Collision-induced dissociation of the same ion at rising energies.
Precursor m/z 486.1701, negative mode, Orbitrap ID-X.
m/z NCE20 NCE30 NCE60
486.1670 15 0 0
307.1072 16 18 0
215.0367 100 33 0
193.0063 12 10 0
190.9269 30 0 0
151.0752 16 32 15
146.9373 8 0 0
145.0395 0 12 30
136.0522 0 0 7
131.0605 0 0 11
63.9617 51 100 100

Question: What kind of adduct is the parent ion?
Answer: [M-H]-
Question: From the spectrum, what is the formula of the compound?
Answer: C24H29N3O6S
Question: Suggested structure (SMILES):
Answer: COc1cc(CS(=O)(=O)c2nc3ccccc3n2CC(=O)N2CC(C)OC(C)C2)cc(OC)c1
